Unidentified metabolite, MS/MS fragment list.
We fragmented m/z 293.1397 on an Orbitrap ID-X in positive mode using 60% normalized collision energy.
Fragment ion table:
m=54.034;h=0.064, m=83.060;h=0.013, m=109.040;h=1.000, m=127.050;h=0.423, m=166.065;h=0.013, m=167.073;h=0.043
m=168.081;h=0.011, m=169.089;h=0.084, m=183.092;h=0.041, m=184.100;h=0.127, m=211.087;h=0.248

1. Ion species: [M+H]+
2. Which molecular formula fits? C17H16N4O
3. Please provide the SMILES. Cn1ccc(C(=O)Nc2ccc(Cc3ccncc3)cc2)n1
